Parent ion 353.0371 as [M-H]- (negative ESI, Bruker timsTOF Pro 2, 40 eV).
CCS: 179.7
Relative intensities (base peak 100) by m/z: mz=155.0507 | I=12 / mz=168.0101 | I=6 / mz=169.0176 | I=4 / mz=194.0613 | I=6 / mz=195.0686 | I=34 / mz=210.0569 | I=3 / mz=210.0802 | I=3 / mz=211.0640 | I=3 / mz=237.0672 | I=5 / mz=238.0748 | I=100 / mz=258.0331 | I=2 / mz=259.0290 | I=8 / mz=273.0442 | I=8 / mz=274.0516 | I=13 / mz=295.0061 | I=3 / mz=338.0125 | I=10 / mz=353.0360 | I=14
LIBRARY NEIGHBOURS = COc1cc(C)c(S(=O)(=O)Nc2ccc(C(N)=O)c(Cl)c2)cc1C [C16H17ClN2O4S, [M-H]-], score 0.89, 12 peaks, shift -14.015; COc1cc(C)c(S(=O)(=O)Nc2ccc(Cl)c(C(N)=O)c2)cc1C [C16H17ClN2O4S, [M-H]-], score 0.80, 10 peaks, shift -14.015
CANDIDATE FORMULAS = C15H15ClN2O4S (+0.8 ppm), C12H16ClFN2O5S (-2.5 ppm), C19H7ClN6 (+6.5 ppm), C11H16F5O3PS (-9.7 ppm); 152 CHNOPSFCl formulas within 10 ppm
FORMULA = C15H15ClN2O4S
FRAGMENTS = 338.0125 C14H11ClN2O4S-; 274.0516 C14H12NO3S-; 169.0176 C7H6ClN2O-
NEUTRAL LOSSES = CH3 (a methyl radical) to 338.0125
GROUPS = amide; methoxy; aniline nitrogen; sulfonamide; benzene ring; aryl chloride
SMILES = COc1ccc(S(=O)(=O)Nc2ccc(C(N)=O)c(Cl)c2)c(C)c1
